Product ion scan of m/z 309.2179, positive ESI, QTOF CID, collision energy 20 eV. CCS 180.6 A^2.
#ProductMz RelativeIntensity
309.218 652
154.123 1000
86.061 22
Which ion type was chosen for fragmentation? [M+H]+. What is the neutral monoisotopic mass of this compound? 308.2100. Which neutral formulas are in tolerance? C17H28N2O3 (+2.0 ppm), C15H25FN6 (-6.0 ppm), C15H27F3N2O (+10.0 ppm); 15 CHNOPSFCl formulas within 10 ppm. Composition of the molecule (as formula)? C17H28N2O3. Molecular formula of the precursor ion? C17H29N2O3+. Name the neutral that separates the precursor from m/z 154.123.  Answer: C8H13NO2. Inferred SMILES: O=C(NC1CC12CCOCC2)C1COCCN1CC1CCC1.
